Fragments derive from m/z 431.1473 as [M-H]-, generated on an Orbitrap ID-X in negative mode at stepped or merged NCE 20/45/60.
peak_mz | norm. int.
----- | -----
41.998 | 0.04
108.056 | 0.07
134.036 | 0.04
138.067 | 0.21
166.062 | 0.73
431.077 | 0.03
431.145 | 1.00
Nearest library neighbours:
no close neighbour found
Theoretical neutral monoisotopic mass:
432.1546
Possible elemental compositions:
C22H20N6O4 (-0.1 ppm), C21H28Cl2F2N2O (-0.2 ppm), C17H35Cl2N2O2PS (+2.7 ppm), C13H29ClN6O6S (-2.8 ppm), C16H31Cl2FN4O2S (+3.9 ppm); 107 CHNOPSFCl formulas within 5 ppm
What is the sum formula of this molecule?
C22H20N6O4
Assign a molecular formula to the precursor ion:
C22H19N6O4-
Hallmark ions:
41.998 = cyanate
What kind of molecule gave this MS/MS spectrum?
Organic oxygen compounds > Organooxygen compounds > Ethers
Candidate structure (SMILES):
N(C)(C)C(=O)c1ncc(Oc2cc(C(=O)Nc3cnc(C)cn3)cc3oc(C)cc23)cn1
